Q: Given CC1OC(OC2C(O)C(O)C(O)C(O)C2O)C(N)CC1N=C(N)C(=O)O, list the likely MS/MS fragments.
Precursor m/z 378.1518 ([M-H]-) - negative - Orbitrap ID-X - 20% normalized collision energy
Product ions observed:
mass/charge | Intensity [%] | ion
:-: | :-: | :-:
101.0240 | 3 | C4H5O3-
110.0607 | 3 | C6H8NO-
128.0709 | 3 | C6H10NO2-
154.0978 | 4 | C7H12N3O-
161.0448 | 52 | C6H9O5-
172.1084 | 60 | C7H14N3O2-
179.0555 | 8 | C6H11O6-
198.0874 | 6 | C8H12N3O3-
378.1511 | 100 | C14H24N3O9-
